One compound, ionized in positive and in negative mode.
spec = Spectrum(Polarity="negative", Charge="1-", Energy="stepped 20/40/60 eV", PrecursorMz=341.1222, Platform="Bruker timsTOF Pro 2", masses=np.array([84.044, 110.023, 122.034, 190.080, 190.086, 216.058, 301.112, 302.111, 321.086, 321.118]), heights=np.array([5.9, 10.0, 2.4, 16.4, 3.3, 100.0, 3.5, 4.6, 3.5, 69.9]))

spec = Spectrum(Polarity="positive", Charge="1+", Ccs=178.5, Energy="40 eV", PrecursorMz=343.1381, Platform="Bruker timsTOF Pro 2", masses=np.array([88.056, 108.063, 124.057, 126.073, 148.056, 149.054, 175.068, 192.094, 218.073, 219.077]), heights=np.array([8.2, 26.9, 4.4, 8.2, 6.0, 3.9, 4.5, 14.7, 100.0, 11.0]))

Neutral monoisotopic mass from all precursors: 342.1295 from 341.1222 as [M-H]-, 342.1308 from 343.1381 as [M+H]+.
Q: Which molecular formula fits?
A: C15H17F3N4O2
Q: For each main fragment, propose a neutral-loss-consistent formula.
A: from the [M+H]+ precursor, 218.073 C8H10F2N3O2+; 126.073 C4H10F2NO+; 124.057 C4H8F2NO+; 108.063 C4H8F2N+; 88.056 C4H7FN+
Q: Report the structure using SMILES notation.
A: Cc1cc(NC(=O)N(CCO)CC(F)F)nn1-c1cccc(F)c1
